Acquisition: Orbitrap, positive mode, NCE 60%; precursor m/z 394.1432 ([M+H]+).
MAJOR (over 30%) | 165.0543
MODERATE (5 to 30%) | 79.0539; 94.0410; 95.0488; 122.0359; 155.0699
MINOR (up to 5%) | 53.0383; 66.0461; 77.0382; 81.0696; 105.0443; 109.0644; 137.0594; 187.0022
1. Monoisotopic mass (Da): 393.1358
2. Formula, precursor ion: C18H24N3O5S+
3. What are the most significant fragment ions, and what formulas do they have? 165.0543 C9H9O3+, 95.0488 C6H7O+, 79.0539 C6H7+
4. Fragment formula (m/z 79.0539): C6H7+
5. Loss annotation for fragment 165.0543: C9H15N3O2S
6. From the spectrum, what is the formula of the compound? C18H23N3O5S
7. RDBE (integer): 9
8. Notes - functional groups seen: amide; methoxy; benzene ring; piperidine; imidazole
9. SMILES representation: COc1ccc(C(=O)N2CCC(S(=O)(=O)c3nccn3C)CC2)cc1OC
